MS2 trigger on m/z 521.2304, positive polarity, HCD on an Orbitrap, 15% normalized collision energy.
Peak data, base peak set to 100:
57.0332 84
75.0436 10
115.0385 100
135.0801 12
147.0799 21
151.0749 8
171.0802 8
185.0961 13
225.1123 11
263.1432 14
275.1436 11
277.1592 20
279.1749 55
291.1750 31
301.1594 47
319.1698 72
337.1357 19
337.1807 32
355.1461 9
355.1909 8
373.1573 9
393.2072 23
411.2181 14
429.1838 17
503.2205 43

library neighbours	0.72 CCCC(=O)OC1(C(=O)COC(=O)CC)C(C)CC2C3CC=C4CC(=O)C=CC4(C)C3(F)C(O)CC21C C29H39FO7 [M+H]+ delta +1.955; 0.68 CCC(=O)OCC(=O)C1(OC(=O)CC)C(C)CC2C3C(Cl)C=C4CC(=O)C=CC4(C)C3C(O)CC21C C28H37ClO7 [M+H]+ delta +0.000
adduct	[M+H]+
neutral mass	520.2228
formula	C28H37ClO7
fragments	503.2205 C28H36ClO6+; 393.2072 C25H29O4+; 337.1807 C22H25O3+; 115.0385 C5H7O3+; 57.0332 C3H5O+
